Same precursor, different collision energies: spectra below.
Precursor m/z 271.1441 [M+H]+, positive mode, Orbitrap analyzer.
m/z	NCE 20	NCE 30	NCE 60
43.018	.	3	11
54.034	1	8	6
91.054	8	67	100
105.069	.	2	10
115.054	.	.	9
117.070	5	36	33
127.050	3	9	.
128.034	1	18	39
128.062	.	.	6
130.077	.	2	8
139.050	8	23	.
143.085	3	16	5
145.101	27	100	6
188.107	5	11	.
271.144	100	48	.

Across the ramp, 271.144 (C16H19N2O2+) is the base peak at the low end and 91.054 (C7H7+) at the high end.
1. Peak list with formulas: 188.107 C12H14NO+; 145.101 C11H13+; 143.085 C11H11+; 139.050 C6H7N2O2+; 117.070 C9H9+; 91.054 C7H7+
2. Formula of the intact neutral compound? C16H18N2O2
3. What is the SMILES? Cc1cc(C(=O)N2CCC(Cc3ccccc3)C2)no1
